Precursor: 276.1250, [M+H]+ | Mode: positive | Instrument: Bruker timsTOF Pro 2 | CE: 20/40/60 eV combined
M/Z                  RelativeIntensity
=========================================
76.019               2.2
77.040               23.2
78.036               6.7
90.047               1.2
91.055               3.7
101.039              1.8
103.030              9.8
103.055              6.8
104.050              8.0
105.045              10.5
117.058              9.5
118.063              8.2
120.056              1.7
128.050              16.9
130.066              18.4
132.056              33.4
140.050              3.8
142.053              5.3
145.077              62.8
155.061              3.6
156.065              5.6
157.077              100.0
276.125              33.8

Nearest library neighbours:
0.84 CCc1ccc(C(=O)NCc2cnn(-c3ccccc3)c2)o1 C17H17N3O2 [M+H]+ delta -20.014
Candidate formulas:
C16H13N5 (+2.3 ppm), C8H17N7O2S (+4.7 ppm), C13H17N5S (-10.0 ppm); 17 CHNOPSFCl formulas within 10 ppm
State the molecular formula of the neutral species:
C16H13N5
Which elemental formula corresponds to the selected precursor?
C16H14N5+
Product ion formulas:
157.077 C10H9N2+; 145.077 C9H9N2+; 132.056 C7H6N3+; 128.050 C9H6N+; 77.040 C6H5+
Telltale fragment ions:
77.040 = phenyl
Propose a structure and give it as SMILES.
N#Cc1cccnc1NCc1cnn(-c2ccccc2)c1
Which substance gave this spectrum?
2-{[(1-phenyl-1H-pyrazol-4-yl)methyl]amino}pyridine-3-carbonitrile
